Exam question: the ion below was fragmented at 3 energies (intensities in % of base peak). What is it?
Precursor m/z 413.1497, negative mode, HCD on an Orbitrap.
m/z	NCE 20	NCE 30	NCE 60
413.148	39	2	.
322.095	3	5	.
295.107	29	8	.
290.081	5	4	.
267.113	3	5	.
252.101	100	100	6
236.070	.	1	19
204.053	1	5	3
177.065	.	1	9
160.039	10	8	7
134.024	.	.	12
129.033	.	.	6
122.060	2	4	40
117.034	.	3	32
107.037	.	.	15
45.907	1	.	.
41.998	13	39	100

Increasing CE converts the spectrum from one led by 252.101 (C16H14NO2-) to one led by 41.998 (CNO-).
Identify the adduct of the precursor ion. [M-H]-. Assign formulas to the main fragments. 295.107 C17H15N2O3-; 252.101 C16H14NO2-; 236.070 C15H10NO2-; 160.039 C9H6NO2-; 134.024 C7H4NO2-; 122.060 C7H8NO-; 117.034 C8H5O-; 107.037 C6H5NO-. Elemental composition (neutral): C25H22N2O4. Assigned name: EiM08-08779. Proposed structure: COc1cccc(NC(=O)C(Cc2ccccc2)NC(=O)c2cc3ccccc3o2)c1.
